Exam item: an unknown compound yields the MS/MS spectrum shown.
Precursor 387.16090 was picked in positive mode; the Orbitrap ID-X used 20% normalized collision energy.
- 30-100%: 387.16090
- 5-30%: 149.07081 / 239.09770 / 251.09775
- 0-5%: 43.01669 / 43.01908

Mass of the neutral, [M+H]+ basis: 387.16090 - 1.0073 = 386.1536 Da
Elemental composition C23H19FN4O (-1.7 ppm, RDBE 16), picked from 53 formulas within 5 ppm.
Fragment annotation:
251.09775 C16H12FN2+, loss of C7H8N2O
239.09770 C15H12FN2+, loss of C8H8N2O
149.07081 C8H9N2O+, loss of C15H11FN2
Explained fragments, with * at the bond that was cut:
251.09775 *Cc1cn(-c2ccccc2)nc1-c1ccc(F)cc1
239.09770 *c1cn(-c2ccccc2)nc1-c1ccc(F)cc1
149.07081 *CNC(=O)Cc1cccnc1
Note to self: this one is O=C(Cc1cccnc1)NCc1cn(-c2ccccc2)nc1-c1ccc(F)cc1, C23H19FN4O.
